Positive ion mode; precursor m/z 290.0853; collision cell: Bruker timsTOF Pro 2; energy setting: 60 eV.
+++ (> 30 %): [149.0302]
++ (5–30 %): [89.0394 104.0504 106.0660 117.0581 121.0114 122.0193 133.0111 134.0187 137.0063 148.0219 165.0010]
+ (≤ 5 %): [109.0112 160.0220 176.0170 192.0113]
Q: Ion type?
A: [M+H]+
Q: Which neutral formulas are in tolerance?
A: C13H9F2N5O (+1.8 ppm), C15H15NO3S (+2.6 ppm), C12H14ClF2N3O (-4.6 ppm); 36 CHNOPSFCl formulas within 10 ppm
Q: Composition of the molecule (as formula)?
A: C15H15NO3S
Q: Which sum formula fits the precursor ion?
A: C15H16NO3S+
Q: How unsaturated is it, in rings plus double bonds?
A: 9
Q: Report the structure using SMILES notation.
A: C(C)OC(=O)c1cc2cc(NC(=O)C3CC3)ccc2s1
Q: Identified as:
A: ethyl 5-cyclopropaneamido-1-benzothiophene-2-carboxylate
